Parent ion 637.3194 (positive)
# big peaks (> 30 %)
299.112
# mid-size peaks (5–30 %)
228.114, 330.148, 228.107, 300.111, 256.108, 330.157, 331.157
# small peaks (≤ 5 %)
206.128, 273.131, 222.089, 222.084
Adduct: [2M+Na]+
Formula: C14H21N5O3
Fragments: 299.112 C13H16N4NaO3+; 206.128 C11H16N3O+
Smiles: CNC(=O)NC(=O)C(C)N(C)CC(=O)Nc1cccc(C)n1
Instrument: Bruker timsTOF Pro 2
Collision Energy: 40 eV
Ccs: 240.6
